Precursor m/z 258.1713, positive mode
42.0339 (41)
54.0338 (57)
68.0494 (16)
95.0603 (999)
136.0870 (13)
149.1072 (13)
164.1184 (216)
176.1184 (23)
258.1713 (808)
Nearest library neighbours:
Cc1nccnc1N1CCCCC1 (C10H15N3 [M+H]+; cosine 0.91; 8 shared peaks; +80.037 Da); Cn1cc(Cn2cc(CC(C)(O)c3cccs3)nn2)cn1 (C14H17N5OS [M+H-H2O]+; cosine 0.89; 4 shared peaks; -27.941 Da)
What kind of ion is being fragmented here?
[M+H]+
Neutral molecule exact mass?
257.1640
Possible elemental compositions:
C14H19N5 (-0.1 ppm), C11H20FN5O (-4.5 ppm)
Composition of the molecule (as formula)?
C14H19N5
MS2 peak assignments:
164.1184 C9H14N3+, 95.0603 C5H7N2+
Structural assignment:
Cc1nc2c(c(NCc3cnn(C)c3)n1)CCCC2
Which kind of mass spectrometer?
Orbitrap ID-X, MSn scans merged into one pseudo-MS2
Which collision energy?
NCE 20/40/45/60 merged
